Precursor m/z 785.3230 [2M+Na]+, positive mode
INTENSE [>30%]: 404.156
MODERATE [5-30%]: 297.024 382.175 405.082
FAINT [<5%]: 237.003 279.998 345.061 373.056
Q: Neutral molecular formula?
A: C19H22F3N3O2
Q: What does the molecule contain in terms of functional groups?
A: amide, methoxy, benzene ring, pyrazole, trifluoromethyl
Q: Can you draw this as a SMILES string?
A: COc1cccc(C2(CNC(=O)c3cnn(CC(F)(F)F)c3)CCCC2)c1
Q: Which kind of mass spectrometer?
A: Bruker timsTOF Pro 2
Q: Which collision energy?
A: 40 eV
Q: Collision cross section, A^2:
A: 264.0
